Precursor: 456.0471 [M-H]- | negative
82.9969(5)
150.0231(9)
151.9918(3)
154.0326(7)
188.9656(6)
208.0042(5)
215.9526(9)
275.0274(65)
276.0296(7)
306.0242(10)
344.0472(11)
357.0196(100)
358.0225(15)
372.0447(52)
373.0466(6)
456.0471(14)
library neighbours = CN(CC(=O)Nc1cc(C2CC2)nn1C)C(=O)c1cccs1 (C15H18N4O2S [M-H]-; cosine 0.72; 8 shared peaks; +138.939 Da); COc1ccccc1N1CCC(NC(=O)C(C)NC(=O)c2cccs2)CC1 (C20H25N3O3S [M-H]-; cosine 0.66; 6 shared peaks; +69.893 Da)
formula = C18H20ClN3O5S2
smiles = CN(CC(=O)Nc1ccc(Cl)c(S(=O)(=O)N2CCOCC2)c1)C(=O)c1cccs1
instrument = Bruker timsTOF Pro 2
collision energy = 40 eV
ccs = 204.0
